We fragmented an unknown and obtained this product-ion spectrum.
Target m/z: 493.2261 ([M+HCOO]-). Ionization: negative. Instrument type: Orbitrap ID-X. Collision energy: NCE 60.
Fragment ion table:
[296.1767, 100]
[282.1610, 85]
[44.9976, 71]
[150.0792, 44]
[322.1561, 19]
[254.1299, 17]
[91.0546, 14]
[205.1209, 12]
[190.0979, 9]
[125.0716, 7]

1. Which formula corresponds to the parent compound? C26H29FN4O2
2. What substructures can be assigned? amide; tertiary amine; benzene ring; pyrimidine; aryl fluoride
3. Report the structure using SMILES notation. c1cccc(CN2CCc3c(nc(C(C)C)n(CC(=O)NCc4ccc(F)cc4)c3=O)C2)c1
